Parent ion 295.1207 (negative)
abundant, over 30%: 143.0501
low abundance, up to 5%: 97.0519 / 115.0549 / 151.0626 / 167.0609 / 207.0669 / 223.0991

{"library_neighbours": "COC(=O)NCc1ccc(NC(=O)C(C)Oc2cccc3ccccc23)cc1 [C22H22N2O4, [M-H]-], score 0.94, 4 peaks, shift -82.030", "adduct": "[M-H]-", "formula": "C16H16N4O2", "fragments": "143.0501 C10H7O-", "groups": "amide, benzene ring", "smiles": "CC(Oc1cccc2ccccc12)C(=O)Nc1ncnn1C", "instrument": "Bruker timsTOF Pro 2", "collision_energy": "40 eV", "ccs": "172.7"}
